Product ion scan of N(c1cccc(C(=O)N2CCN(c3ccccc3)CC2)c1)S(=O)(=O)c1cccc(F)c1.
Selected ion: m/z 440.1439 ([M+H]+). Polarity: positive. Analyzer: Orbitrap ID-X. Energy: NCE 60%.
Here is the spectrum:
90.0334	4	C6H4N+
91.0412	62	C6H5N+
113.0393	6
115.0008	4	C5H4FS+
119.0361	100	C7H5NO+
123.0348	8
142.9957	83	C6H4FOS+
158.9907	38	C6H4FO2S+
186.0712	7
204.0814	4
237.1019	5	C15H13N2O+
278.0285	89	C13H9FNO3S+
